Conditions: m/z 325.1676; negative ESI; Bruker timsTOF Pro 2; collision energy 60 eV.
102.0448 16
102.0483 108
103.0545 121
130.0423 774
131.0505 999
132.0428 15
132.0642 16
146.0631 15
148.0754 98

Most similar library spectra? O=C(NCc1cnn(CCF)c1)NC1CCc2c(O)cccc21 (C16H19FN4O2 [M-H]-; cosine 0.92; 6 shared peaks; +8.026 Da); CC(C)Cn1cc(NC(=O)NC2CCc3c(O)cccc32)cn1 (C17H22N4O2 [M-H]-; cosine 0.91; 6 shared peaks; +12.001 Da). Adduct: [M-H]-. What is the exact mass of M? 326.1743. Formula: C18H22N4O2. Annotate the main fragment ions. 148.0754 C9H10NO-; 131.0505 C9H7O-; 130.0423 C7H4N3-; 103.0545 C8H7-; 102.0483 C8H6-. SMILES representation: CN(C)c1cccc(CNC(=O)NC2CCc3c(O)cccc32)n1.
